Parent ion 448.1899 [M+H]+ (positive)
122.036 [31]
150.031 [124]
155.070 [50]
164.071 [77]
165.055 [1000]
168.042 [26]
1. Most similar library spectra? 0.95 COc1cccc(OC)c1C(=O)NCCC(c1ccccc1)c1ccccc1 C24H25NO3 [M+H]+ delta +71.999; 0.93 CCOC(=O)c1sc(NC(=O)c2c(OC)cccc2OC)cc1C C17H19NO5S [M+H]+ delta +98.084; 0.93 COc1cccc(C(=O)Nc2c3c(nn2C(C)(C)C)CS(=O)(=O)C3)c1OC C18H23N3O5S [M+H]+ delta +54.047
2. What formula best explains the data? C22H29N3O5S
3. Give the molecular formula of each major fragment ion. 165.055 C9H9O3+, 164.071 C9H10NO2+, 150.031 C8H6O3+, 122.036 C7H6O2+
4. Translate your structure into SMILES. COc1cccc(OC)c1C(=O)NCCS(=O)(=O)N1CCN(Cc2ccccc2)CC1
5. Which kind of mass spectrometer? Orbitrap ID-X
6. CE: NCE 60%
